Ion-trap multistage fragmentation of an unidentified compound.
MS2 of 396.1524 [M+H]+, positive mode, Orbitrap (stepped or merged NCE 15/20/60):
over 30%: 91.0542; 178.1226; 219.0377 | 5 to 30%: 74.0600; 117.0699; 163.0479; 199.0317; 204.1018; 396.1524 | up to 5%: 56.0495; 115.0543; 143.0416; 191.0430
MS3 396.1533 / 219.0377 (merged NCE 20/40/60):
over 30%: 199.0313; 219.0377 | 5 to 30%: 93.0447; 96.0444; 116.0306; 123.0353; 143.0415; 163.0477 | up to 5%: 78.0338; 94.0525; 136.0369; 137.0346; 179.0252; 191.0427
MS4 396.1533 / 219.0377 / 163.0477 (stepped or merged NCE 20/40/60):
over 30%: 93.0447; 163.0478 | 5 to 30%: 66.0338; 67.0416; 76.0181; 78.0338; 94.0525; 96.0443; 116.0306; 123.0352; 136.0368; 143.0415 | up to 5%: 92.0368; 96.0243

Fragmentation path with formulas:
C19H21F3N3O3+, minus C11H15NO gives C8H6F3N2O2+, minus C2O2 gives C6H6F3N2+
Formula: C19H20F3N3O3
Smiles: O=C(Nc1cccn(CC(F)(F)F)c1=O)N1CCOC(Cc2ccccc2)C1
